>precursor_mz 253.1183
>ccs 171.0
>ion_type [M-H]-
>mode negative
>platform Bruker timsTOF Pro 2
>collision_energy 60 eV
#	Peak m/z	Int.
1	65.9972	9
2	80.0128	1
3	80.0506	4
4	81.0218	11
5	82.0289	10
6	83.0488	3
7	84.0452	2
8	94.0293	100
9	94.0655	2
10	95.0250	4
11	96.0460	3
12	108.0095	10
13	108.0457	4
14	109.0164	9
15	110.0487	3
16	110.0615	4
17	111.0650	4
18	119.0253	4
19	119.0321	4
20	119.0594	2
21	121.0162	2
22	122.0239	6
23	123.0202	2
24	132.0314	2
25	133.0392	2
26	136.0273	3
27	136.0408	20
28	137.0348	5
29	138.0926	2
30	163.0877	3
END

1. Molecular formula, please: C12H18N2O4
2. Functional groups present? carboxylic acid, amide
3. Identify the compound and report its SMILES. CCCN(CC(=O)O)C(=O)c1c(CC)noc1C
